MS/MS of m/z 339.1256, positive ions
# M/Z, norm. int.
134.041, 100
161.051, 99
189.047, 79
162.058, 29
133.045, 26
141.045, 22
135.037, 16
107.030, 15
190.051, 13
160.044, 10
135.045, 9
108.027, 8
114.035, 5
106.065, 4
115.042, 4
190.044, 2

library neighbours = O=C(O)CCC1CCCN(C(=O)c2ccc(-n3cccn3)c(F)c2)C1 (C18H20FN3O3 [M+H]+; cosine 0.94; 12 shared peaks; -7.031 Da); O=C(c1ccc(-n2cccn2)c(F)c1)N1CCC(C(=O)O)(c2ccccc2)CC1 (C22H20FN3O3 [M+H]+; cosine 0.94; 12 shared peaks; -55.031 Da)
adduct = [M+H]+
neutral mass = 338.1179
formula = C18H15FN4O2
smiles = c1(CC(N)=O)ccc(NC(=O)c2ccc(-n3cccn3)c(F)c2)cc1
instrument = Bruker timsTOF Pro 2
collision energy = 60 eV
ccs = 170.3
